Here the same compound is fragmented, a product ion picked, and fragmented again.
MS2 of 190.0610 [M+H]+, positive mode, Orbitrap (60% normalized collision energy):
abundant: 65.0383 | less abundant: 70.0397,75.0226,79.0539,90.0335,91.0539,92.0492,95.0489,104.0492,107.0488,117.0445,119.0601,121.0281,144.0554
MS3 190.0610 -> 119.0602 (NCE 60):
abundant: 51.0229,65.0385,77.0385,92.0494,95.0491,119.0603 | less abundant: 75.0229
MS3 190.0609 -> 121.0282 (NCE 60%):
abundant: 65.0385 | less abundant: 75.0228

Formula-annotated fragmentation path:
C9H8N3O2+ -(C2H3N3)-> C7H5O2+
Which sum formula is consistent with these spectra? C9H7N3O2. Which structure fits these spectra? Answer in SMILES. O=C(O)c1cccc(-n2cncn2)c1.
